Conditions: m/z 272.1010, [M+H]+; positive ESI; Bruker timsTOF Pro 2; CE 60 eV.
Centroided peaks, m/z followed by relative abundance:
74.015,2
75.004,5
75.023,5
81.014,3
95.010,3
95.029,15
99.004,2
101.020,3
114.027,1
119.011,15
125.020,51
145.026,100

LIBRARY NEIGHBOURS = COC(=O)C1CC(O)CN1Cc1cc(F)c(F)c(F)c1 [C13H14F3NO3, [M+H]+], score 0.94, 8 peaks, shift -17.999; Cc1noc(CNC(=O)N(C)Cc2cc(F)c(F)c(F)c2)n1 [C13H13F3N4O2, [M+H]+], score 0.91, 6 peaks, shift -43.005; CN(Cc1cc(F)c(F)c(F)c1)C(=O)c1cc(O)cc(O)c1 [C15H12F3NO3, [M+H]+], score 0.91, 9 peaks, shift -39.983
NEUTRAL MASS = 271.0932
CANDIDATE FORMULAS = C8H18ClN3O5 (+0.8 ppm), C12H12F3N3O (+1.8 ppm), C10H17N5S2 (+4.4 ppm); 23 CHNOPSFCl formulas within 10 ppm
FORMULA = C12H12F3N3O
NAME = 5-(propan-2-yl)-N-[(2,4,5-trifluorophenyl)methyl]-1,3,4-oxadiazol-2-amine
SMILES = CC(C)c1nnc(NCc2cc(F)c(F)cc2F)o1
